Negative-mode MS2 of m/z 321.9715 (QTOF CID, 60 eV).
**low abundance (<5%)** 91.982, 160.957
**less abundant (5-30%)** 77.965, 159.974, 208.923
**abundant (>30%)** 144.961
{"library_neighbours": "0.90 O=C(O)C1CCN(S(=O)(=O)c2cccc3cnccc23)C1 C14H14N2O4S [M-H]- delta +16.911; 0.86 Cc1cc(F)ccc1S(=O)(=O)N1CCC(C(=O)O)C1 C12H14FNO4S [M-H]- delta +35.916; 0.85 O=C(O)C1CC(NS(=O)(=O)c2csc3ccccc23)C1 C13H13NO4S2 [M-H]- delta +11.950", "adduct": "[M-H]-", "candidate_formulas": "C11H11Cl2NO4S (+0.6 ppm), C10H5F3NO6P (-5.8 ppm), C7H6F4NO7P (-9.4 ppm); 76 CHNOPSFCl formulas within 10 ppm", "formula": "C11H11Cl2NO4S", "rdbe": "6", "groups": "carboxylic acid; sulfonamide; benzene ring; pyrrolidine; aryl chloride", "name": "1-(3,5-dichlorobenzenesulfonyl)pyrrolidine-3-carboxylic acid", "smiles": "O=C(O)C1CCN(S(=O)(=O)c2cc(Cl)cc(Cl)c2)C1"}
